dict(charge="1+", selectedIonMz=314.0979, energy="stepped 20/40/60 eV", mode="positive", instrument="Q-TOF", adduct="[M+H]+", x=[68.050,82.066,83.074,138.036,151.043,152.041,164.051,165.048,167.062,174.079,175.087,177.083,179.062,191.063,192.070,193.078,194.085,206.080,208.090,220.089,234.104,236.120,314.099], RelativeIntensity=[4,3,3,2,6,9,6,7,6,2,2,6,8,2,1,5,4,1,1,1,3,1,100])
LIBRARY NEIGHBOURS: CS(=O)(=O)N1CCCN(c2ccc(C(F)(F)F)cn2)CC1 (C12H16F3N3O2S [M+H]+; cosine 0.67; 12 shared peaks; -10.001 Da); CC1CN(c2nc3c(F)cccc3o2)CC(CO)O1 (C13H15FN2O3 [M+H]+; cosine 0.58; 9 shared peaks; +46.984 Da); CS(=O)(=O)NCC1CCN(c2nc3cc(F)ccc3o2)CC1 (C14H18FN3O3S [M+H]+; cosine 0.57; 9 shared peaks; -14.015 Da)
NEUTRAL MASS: 313.0896
FORMULA: C13H16FN3O3S
RDBE: 7
SMILES: CS(=O)(=O)N1CCCN(c2nc3c(F)cccc3o2)CC1
